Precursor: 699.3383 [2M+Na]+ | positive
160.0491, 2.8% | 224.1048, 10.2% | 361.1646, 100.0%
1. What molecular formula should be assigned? C19H22N4O2
2. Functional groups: urea; benzene ring; piperidine; pyrazole
3. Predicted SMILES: O=C(NCCn1cccn1)N1CCCC2(C=Cc3ccccc3O2)C1
4. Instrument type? Bruker timsTOF Pro 2
5. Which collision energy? 60 eV
6. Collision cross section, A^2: 252.8
